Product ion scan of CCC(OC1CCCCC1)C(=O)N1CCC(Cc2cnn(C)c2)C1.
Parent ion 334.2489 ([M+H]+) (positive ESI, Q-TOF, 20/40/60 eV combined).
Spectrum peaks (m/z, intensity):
+++, above 30% of base peak: m/z 95.061 166.134 192.114 252.171
++, 5-30%: m/z 149.108 334.249
+, below 5%: m/z 206.165 234.160
